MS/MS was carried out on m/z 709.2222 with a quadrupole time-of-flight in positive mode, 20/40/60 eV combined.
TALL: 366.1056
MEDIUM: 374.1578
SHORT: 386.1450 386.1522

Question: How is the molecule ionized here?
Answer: [2M+Na]+
Question: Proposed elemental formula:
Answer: C17H17N3O5
Question: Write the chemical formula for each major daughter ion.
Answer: 366.1056 C17H17N3NaO5+
